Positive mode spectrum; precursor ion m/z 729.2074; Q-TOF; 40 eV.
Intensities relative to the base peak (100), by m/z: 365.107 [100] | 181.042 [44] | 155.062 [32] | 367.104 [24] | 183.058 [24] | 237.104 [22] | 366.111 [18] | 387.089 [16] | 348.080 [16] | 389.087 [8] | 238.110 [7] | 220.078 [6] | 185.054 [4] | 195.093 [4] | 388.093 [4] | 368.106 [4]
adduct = [2M+H]+
neutral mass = 364.0990
formula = C18H18ClFN2O3
precursor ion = C36H37Cl2F2N4O6+
fragments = 348.080 C18H16ClFNO3+, 195.093 C10H12FN2O+, 181.042 C10H10ClO+
smiles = CC(C)C(Oc1ccc(Cl)cc1)C(=O)Nc1ccc(F)c(C(N)=O)c1
